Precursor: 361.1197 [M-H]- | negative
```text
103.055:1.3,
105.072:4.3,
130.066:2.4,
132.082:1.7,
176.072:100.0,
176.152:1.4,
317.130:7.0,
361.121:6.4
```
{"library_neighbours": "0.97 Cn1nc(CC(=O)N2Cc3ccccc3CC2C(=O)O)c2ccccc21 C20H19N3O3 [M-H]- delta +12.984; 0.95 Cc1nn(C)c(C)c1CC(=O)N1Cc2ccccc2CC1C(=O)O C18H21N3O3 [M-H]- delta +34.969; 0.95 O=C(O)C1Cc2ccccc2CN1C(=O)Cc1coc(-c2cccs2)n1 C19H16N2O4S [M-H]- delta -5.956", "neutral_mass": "362.1267", "candidate_formulas": "C21H18N2O4 (+0.9 ppm), C24H17F3 (-3.5 ppm), C13H23ClN6O2S (-6.1 ppm), C20H21F2O2P (+6.2 ppm); 109 CHNOPSFCl formulas within 10 ppm", "formula": "C21H18N2O4", "fragments": "317.130 C20H17N2O2-, 176.072 C10H10NO2-, 105.072 C8H9-", "rdbe": "14", "smiles": "O=C(O)C1Cc2ccccc2CN1C(=O)Cc1coc(-c2ccccc2)n1", "instrument": "Bruker timsTOF Pro 2", "collision_energy": "stepped 20/40/60 eV", "ccs": "194.8"}
